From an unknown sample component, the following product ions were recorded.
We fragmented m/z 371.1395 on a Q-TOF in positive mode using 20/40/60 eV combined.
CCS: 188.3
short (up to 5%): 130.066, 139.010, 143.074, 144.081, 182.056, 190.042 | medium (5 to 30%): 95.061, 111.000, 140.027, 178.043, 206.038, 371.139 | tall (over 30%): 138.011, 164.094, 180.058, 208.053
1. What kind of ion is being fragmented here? [M+H]+
2. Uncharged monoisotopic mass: 370.1309
3. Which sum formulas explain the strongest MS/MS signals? 180.058 C10H11ClN+; 164.094 C7H10N5+; 138.011 C7H5ClN+
4. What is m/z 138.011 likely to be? C7H5ClN+
5. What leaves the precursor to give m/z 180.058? C8H9N5O
6. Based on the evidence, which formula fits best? C18H19ClN6O
7. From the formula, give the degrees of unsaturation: 12
8. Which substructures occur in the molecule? aniline nitrogen; benzene ring; pyrrolidine; aryl chloride
9. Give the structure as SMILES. c1nc(-c2noc(C3CCN(c4ccccc4Cl)C3)n2)cnc1N(C)C
